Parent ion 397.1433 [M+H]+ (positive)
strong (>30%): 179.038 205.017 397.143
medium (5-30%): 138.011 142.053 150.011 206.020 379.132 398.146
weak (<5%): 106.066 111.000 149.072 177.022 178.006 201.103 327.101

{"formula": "C21H21ClN4O2", "fragments": "379.132 C21H20ClN4O+; 327.101 C17H16ClN4O+; 205.017 C10H6ClN2O+; 179.038 C9H8ClN2+; 177.022 C9H6ClN2+; 149.072 C8H9N2O+; 142.053 C9H6N2+; 111.000 C6H4Cl+", "smiles": "CCCC(=O)Nc1cccc(NC(=O)c2cnn(-c3ccccc3Cl)c2)c1C", "name": "N-(3-butanamido-2-methylphenyl)-1-(2-chlorophenyl)-1H-pyrazole-4-carboxamide", "instrument": "Bruker timsTOF Pro 2", "collision_energy": "20/40/60 eV combined", "ccs": "208.8"}
